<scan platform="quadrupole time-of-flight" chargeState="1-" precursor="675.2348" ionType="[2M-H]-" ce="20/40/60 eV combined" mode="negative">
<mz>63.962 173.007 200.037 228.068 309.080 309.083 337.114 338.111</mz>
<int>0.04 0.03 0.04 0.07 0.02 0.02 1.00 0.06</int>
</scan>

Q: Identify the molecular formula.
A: C15H19FN4O2S
Q: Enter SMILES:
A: Cn1c(CNS(=O)(=O)Cc2ccc(F)cc2)nnc1C1CCC1
